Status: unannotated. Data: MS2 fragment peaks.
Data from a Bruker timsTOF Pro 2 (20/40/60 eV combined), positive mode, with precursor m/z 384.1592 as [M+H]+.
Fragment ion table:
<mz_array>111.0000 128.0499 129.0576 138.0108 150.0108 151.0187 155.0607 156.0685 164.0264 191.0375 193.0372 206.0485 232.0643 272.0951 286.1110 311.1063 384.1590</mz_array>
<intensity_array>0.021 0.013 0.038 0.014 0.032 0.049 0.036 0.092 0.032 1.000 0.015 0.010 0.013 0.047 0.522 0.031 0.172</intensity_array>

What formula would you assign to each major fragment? 286.1110 C16H17ClN3+; 191.0375 C10H8ClN2+; 156.0685 C10H8N2+
Identify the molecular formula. C20H22ClN5O
Does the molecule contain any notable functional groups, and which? tertiary amine; benzene ring; pyrrolidine; pyrazole; aryl chloride
Putative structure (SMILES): CCc1nnc(C23CCC2CCN3Cc2ccn(-c3ccc(Cl)cc3)n2)o1
